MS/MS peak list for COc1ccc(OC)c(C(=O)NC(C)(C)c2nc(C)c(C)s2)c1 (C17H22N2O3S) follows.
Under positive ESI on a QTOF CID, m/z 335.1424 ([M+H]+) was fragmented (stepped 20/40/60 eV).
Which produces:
**Low (0-5%)** 114.038 [C5H8NS+]; 156.066; 182.082 [C9H12NO3+]
**Mid (5-30%)** 87.026; 165.056 [C9H9O3+]
**High (30-100%)** 154.069 [C8H12NS+]
Collision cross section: 180.6
